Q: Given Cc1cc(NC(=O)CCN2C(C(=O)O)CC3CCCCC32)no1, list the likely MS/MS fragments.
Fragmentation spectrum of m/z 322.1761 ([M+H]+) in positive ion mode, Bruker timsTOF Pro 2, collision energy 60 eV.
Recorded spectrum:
109.101  100 [C8H13+]
136.112  87 [C9H14N+]
88.040  73 [C3H6NO2+]
91.055  50 [C7H7+]
79.055  47 [C6H7+]
95.086  46 [C7H11+]
67.055  44 [C5H7+]
154.123  42 [C9H16NO+]
81.070  41 [C6H9+]
182.118  35 [C10H16NO2+]
124.113  26 [C8H14N+]
107.086  25 [C8H11+]
93.070  23 [C7H9+]
119.086  23 [C9H11+]
74.024  19 [C2H4NO2+]
CCS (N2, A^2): 175.4
